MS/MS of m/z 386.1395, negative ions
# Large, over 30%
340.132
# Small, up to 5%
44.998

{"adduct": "[M+HCOO]-", "candidate_formulas": "C15H23N3O4S (+1.1 ppm), C15H21ClFN5O (-1.7 ppm), C9H24N7O3PS (+4.1 ppm); 28 CHNOPSFCl formulas within 5 ppm", "formula": "C15H23N3O4S", "class": "Benzenesulfonamides", "smiles": "CCN1CCCC1CNC(=O)c1cc(S(N)(=O)=O)ccc1OC", "name": "Levosulpiride", "instrument": "Orbitrap ID-X", "collision_energy": "NCE 15"}
